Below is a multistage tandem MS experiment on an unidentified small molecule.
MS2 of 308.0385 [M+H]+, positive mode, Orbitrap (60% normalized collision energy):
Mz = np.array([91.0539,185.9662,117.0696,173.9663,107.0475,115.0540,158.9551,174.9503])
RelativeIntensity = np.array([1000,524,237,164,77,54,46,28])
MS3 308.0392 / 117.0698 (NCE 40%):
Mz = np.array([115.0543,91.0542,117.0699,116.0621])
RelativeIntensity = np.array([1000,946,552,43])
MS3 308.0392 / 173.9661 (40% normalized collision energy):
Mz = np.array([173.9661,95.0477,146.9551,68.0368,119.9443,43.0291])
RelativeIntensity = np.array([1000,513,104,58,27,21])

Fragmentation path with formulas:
C13H15BrN3O+, minus C4H6BrN3O gives C9H9+
C13H15BrN3O+, minus C9H10O gives C4H5BrN3+
formula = C13H14BrN3O
smiles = OC(CNc1ncc(Br)cn1)Cc1ccccc1
